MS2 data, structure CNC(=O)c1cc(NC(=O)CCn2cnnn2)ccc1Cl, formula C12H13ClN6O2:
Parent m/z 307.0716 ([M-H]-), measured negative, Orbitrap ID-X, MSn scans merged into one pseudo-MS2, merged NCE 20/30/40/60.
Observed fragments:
**strong [30-100%]** 69.020 / 147.056 / 183.032
**medium [5-30%]** 41.998 / 126.012 / 225.043 / 279.064
**weak [0-5%]** 91.043 / 92.051 / 119.062 / 145.041 / 307.070
